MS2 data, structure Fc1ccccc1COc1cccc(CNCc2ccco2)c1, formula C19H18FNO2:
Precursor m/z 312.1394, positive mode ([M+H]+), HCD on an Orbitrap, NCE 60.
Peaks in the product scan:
(53.0383,160)(C4H5+) (81.0331,1000)(C5H5O+) (109.0444,111)(C7H6F+)
